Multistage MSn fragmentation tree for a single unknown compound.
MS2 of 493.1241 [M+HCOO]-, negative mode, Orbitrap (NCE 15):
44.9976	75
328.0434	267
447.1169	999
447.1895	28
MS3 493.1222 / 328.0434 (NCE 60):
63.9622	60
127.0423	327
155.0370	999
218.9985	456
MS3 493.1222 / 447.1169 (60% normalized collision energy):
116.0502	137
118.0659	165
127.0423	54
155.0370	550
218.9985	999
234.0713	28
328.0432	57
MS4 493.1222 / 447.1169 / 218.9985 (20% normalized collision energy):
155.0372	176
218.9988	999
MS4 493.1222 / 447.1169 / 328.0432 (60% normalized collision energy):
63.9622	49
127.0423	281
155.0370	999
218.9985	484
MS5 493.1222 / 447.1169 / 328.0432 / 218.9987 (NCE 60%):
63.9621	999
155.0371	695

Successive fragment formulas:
C26H22FN2O5S-, minus CH2O2 gives C25H20FN2O3S-, minus C15H15FN gives C10H5NO3S-
formula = C25H21FN2O3S
smiles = O=C(CS(=O)(=O)c1cn(Cc2ccc(F)cc2)c2ccccc12)N1CCc2ccccc21
